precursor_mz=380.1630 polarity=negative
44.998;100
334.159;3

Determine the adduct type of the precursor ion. [M+HCOO]-. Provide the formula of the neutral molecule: C17H22FN3O3. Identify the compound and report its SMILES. COc1ccc(CCNC(=O)N2CCN(C3CC3)C(=O)C2)cc1F. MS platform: Orbitrap ID-X. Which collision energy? NCE 15.
